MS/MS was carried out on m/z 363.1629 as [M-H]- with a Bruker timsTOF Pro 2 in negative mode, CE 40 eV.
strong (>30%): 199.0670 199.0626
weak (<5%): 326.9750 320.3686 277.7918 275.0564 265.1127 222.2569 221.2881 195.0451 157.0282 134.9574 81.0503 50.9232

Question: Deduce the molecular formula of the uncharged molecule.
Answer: C21H21FN4O
Question: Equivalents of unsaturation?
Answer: 13
Question: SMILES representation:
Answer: Cc1nc(-c2cccc(NC(=O)C3(c4cccc(F)c4)CCCC3)c2)n[nH]1
